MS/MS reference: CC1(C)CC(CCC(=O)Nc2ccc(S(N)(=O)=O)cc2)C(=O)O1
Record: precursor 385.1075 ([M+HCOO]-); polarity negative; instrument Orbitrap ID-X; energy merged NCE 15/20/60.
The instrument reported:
339.1012|0.99 [C15H19N2O5S-] 295.1112|0.03 [C14H19N2O3S-] 171.0224|1.00 78.9727|0.12 [HNO2S-] 77.9649|0.18 [NO2S-]
